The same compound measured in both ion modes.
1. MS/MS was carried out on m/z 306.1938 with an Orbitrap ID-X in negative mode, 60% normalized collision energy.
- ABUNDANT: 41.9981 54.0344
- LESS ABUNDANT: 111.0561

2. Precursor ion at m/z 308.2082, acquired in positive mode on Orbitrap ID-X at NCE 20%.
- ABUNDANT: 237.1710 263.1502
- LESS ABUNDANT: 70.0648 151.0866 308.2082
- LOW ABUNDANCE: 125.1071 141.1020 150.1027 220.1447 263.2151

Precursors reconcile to 307.2011 from 306.1938 as [M-H]-, 307.2009 from 308.2082 as [M+H]+.
formula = C15H25N5O2
fragments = from the [M+H]+ precursor, 263.1502 C13H19N4O2+; 237.1710 C12H21N4O+; 151.0866 C8H11N2O+; 70.0648 C4H8N+
smiles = N1(C(=O)NCC)CCC(NC(=O)c2cc(C(C)C)nn2C)C1
